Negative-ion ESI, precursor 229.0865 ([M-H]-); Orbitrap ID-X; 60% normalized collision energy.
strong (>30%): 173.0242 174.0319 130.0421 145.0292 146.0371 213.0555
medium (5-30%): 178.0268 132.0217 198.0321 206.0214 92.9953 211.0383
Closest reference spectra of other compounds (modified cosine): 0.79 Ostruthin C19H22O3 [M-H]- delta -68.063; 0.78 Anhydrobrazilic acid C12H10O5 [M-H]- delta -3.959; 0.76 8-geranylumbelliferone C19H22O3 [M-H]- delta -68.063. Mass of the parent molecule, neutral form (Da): 230.0943. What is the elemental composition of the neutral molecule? C14H14O3. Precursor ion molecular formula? C14H13O3-. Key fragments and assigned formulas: 174.0319 C10H6O3-, 173.0242 C10H5O3-, 146.0371 C9H6O2-, 145.0292 C9H5O2-, 130.0421 C9H6O-. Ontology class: Phenylpropanoids and polyketides > Coumarins and derivatives > Hydroxycoumarins. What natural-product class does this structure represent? Shikimates and Phenylpropanoids / Coumarins. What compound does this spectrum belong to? Demethylsuberosin. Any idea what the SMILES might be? c1c(O)c(CC=C(C)C)cc2ccc(=O)oc12. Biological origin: Angelica gigas, Brosimum rubescens, Citrus sulcata, Citrus medica and 5 more.
